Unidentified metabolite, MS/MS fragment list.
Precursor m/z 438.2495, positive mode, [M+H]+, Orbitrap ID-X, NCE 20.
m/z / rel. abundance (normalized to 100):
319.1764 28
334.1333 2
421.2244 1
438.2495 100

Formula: C24H31N5O3
Rdbe: 12
Groups: amide, secondary amine, carbamate, benzene ring, pyridine, piperidine, piperazine
Name: ETHYL 4-[2-(3-PHENYLPIPERAZIN-1-YL)PYRIDINE-4-AMIDO]PIPERIDINE-1-CARBOXYLATE
Smiles: CCOC(=O)N1CCC(NC(=O)c2ccnc(N3CCNC(c4ccccc4)C3)c2)CC1
